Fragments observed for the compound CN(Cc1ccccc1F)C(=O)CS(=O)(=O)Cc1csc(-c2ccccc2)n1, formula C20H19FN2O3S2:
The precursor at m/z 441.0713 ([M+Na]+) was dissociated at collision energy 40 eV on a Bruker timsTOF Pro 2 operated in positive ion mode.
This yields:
70.995; I=6.0
94.027; I=2.4
104.052; I=3.6
160.053; I=4.5
174.038; I=100.0
176.035; I=2.8
203.072; I=20.9
250.030; I=4.3
250.038; I=2.8
441.074; I=12.5
CCS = 198.7
